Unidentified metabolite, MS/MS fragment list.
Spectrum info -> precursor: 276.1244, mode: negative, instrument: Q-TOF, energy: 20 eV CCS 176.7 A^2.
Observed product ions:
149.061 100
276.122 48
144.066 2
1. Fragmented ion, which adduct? [M-H]-
2. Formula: C15H19NO4
3. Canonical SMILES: O=C(O)CC1CN(C(=O)CCc2ccccc2)CCO1
4. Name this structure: 2-[4-(3-phenylpropanoyl)morpholin-2-yl]acetic acid
